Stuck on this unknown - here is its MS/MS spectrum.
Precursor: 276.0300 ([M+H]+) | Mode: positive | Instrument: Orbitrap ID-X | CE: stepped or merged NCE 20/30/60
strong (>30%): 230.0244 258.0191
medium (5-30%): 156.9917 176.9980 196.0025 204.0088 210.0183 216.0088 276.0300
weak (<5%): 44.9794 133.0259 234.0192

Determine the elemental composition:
C11H8F3NO2S
SMILES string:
O=C(O)CCc1nc2cc(C(F)(F)F)ccc2s1
